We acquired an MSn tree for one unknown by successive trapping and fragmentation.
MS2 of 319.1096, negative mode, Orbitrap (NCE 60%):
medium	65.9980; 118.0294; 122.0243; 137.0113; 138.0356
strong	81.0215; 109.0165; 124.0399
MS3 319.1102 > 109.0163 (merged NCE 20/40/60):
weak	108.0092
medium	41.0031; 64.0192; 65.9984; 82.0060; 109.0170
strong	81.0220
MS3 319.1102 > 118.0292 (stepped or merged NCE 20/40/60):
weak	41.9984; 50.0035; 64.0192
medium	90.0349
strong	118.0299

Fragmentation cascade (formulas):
C16H16FN2O4- -(C11H13FNO2)-> C5H3NO2-
C16H16FN2O4- -(C9H12FNO3)-> C7H4NO-
{"adduct": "[M-H]-", "formula": "C16H17FN2O4", "smiles": "COc1ccc(C(C)NC(=O)c2c[nH]c(=O)cc2OC)cc1F"}
